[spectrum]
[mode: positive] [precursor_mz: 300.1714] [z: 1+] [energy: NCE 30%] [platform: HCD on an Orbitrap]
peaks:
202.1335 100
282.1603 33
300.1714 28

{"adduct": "[M+H]+", "neutral_mass": "299.1634", "formula": "C17H21N3O2", "precursor_ion": "C17H22N3O2+", "fragments": "282.1603 C17H20N3O+, 202.1335 C12H16N3+", "neutral_losses": "H2O (water) to 282.1603", "smiles": "Cc1cc(C)c(-c2cc(NC(=O)C3CCOC3)n[nH]2)cc1C", "name": "N-[3-(2,4,5-trimethylphenyl)-1H-pyrazol-5-yl]oxolane-3-carboxamide"}
